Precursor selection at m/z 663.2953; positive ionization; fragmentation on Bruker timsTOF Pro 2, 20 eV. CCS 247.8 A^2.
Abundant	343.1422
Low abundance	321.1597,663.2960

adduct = [2M+Na]+
formula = C20H20N2O2
fragments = 343.1422 C20H20N2NaO2+
